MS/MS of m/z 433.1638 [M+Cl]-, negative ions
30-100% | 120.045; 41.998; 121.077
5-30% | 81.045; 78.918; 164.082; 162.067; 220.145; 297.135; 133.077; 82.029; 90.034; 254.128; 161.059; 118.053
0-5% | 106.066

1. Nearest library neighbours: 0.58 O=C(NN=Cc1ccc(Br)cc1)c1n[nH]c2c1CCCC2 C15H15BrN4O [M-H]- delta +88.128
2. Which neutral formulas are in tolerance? C15H27N8O3P (+0.1 ppm), C21H26N4O4 (-2.5 ppm), C15H31ClN4O6 (+3.0 ppm), C14H32ClN6O3P (-4.5 ppm), C19H33F3OS2 (+4.8 ppm); 47 CHNOPSFCl formulas within 5 ppm
3. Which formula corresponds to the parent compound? C21H26N4O4
4. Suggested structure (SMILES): Cn1cc(C2C(CNC(=O)c3cccc(C(=O)O)c3)CC(=O)N2C(C)(C)C)cn1
5. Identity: rac-3-({[(2R,3S)-1-tert-butyl-2-(1-methyl-1H-pyrazol-4-yl)-5-oxopyrrolidin-3-yl]methyl}carbamoyl)benzoic acid
6. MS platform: Orbitrap ID-X
7. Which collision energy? NCE 60
